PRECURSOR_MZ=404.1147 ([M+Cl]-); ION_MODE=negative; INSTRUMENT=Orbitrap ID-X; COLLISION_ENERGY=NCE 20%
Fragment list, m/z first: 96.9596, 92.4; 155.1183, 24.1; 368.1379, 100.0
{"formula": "C17H24ClN3O4", "precursor_ion": "C17H24Cl2N3O4-", "fragments": "368.1379 C17H23ClN3O4-; 155.1183 C8H15N2O-", "smiles": "COc1cc(NC(=O)N2CCCC(CNC(C)=O)C2)c(OC)cc1Cl"}
